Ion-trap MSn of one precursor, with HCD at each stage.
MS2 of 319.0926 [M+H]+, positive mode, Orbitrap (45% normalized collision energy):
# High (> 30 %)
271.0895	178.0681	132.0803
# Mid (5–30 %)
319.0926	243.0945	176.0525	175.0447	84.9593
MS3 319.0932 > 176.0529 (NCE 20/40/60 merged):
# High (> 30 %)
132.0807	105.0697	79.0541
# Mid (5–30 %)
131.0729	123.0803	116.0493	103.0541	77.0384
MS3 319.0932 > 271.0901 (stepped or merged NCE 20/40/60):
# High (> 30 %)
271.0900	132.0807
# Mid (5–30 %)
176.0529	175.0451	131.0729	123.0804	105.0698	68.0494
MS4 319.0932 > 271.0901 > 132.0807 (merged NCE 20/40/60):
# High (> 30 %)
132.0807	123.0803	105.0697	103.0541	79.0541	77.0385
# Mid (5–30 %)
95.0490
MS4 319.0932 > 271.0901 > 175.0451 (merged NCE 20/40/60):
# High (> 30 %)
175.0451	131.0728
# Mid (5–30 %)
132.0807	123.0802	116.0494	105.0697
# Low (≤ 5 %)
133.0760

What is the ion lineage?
C16H19N2OS2+ -(CH4S)-> C15H15N2OS+
{"formula": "C16H18N2OS2", "smiles": "CSc1nc2c(c(=O)n1-c1cc(C)cc(C)c1)SC(C)C2"}
